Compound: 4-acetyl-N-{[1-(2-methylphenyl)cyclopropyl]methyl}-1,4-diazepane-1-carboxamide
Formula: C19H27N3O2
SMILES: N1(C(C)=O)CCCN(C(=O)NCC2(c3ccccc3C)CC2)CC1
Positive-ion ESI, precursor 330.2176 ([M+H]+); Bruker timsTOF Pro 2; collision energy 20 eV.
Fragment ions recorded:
large (>30%): m/z 143.118
medium (5-30%): m/z 100.076; 101.108; 127.087; 145.101; 169.098; 186.124; 330.218
small (<5%): m/z 117.070
CCS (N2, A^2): 172.4
